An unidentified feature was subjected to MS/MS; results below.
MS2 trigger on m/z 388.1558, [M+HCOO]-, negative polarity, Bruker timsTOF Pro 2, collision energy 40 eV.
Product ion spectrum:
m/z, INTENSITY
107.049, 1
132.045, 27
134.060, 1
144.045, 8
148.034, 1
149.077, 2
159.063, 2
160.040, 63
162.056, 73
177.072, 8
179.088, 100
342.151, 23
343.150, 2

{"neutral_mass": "343.1584", "neutral_losses": "CH2O2 (formic acid from the adduct) to 342.151", "formula": "C20H22FNO3", "rdbe": "10", "smiles": "O=C(NCc1cccc(CO)c1)C1(c2ccc(F)cc2)CCOCC1", "name": "4-(4-fluorophenyl)-N-{[3-(hydroxymethyl)phenyl]methyl}oxane-4-carboxamide"}
